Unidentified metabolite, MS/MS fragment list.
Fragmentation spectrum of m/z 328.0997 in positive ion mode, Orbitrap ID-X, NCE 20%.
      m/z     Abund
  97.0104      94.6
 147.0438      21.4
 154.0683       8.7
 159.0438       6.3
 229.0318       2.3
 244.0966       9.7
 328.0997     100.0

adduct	[M+H]+
formula	C18H17NO3S
smiles	CCCN(Cc1ccsc1)C(=O)c1cc(=O)c2ccccc2o1
